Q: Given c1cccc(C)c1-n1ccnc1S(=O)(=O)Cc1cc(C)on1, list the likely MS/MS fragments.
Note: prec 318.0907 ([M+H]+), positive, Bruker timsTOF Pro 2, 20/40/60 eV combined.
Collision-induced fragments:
mz <- c(96.0452, 116.0505, 117.0583, 118.0658, 130.0660, 156.0692, 157.0767, 159.0927, 171.0927, 172.0999, 175.0333, 187.0335, 189.0488, 205.0440, 254.1295, 318.0915)
intensity <- c(9.1, 6.4, 7.9, 7.3, 18.8, 7.6, 35.4, 16.4, 9.3, 7.6, 5.8, 5.8, 4.4, 5.0, 40.6, 100.0)
ion <- c("C5H6NO+", NA, NA, NA, NA, NA, "C10H9N2+", "C10H11N2+", NA, NA, "C9H7N2S+", "C10H7N2S+", "C10H9N2S+", "C10H9N2OS+", NA, "C15H16N3O3S+")
CCS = 165.3
